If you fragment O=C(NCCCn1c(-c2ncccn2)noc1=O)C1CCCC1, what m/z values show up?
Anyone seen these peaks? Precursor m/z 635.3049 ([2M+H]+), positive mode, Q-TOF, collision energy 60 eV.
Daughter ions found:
222.099; I=100
97.064; I=30
205.072; I=26
CCS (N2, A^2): 242.2
